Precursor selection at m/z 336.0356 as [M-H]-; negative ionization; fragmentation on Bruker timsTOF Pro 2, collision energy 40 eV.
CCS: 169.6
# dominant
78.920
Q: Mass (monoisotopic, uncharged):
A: 337.0426
Q: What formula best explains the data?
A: C14H16BrN3O2
Q: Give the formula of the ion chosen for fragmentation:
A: C14H15BrN3O2-
Q: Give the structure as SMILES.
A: C(=O)(c1cc(Br)oc1C)N1CCCCC1c1ncc[nH]1
